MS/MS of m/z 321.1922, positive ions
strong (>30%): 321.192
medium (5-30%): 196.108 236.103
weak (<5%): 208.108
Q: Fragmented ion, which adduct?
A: [M+H]+
Q: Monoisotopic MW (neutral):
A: 320.1848
Q: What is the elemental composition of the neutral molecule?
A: C16H24N4O3
Q: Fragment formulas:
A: 236.103 C11H14N3O3+, 196.108 C9H14N3O2+
Q: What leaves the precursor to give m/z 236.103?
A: C5H11N
Q: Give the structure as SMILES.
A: Cc1cc(=O)n(CC(=O)NC2CCCC2)c(N2CCOCC2)n1
Q: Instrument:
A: Orbitrap ID-X
Q: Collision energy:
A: 20% (normalized)
